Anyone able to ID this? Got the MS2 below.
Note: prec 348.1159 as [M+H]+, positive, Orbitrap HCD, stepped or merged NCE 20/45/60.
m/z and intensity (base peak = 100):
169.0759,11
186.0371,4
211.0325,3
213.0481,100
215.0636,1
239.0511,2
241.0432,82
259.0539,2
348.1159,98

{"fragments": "241.0432 C13H9N2OS+, 213.0481 C12H9N2S+", "formula": "C20H17N3OS", "rdbe": "14", "smiles": "Cc1cccc2cc3c(N)c(C(=O)NCc4ccccc4)sc3nc12"}
